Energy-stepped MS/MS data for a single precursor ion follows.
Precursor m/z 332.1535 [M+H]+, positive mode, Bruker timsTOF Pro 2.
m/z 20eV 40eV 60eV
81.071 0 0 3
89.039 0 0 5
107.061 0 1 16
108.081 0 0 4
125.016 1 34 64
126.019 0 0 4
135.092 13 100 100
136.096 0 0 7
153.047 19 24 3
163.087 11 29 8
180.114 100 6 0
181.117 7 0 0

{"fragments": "163.087 C9H11N2O+; 153.047 C9H10Cl+; 135.092 C8H11N2+; 125.016 C7H6Cl+; 107.061 C6H7N2+", "formula": "C18H22ClN3O", "smiles": "CC(C)(NC(=O)Cc1n[nH]c2c1CCCC2)c1cccc(Cl)c1"}
